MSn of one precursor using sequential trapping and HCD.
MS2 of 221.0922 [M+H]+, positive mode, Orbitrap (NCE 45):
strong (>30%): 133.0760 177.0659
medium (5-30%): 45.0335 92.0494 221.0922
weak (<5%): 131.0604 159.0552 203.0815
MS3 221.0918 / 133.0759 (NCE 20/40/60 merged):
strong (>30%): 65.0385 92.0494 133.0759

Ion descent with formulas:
C11H13N2O3+, minus C3H4O3 gives C8H9N2+
1. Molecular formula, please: C11H12N2O3
2. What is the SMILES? Cc1nc2cc(C(=O)O)ccc2n1CCO
